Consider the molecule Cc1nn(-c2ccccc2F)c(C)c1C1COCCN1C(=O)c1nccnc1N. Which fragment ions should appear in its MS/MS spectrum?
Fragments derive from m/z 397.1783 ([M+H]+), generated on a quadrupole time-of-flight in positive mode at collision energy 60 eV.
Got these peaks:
94.041 | 100 C4H4N3+
95.035 | 8
112.052 | 3
121.052 | 46
122.039 | 17
135.049 | 3
136.057 | 32
148.056 | 5
162.072 | 6
165.078 | 9
183.092 | 2 C12H11N2+
189.083 | 3 C11H10FN2+
191.099 | 5 C11H12FN2+
203.099 | 8 C12H12FN2+
233.109 | 12 C13H14FN2O+
